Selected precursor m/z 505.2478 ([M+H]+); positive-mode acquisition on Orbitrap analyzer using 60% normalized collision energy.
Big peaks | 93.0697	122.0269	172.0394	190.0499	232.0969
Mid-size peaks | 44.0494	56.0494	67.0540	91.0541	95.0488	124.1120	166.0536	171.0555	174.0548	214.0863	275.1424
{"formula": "C25H36N4O5S", "smiles": "CC(C)n1c(=O)c(C(=O)NC2CC3CCC(C2)N3CC(O)CN(C)S(C)(=O)=O)cc2ccccc21", "name": "Velusetrag"}
